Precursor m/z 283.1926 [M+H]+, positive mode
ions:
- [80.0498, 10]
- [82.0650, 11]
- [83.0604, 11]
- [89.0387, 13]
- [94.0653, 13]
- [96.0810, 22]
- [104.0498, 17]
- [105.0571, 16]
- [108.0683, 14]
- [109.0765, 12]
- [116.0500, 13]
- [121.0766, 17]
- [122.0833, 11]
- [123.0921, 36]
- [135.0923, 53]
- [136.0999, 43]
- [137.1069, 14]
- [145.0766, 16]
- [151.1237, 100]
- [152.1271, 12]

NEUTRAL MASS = 282.1844
FORMULA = C17H22N4
FRAGMENTS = 151.1237 C9H15N2+; 136.0999 C8H12N2+; 135.0923 C8H11N2+
SMILES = CCc1nn(C)c(CC)c1CNc1ccc(CC#N)cc1
INSTRUMENT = Bruker timsTOF Pro 2
COLLISION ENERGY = 60 eV
CCS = 170.4
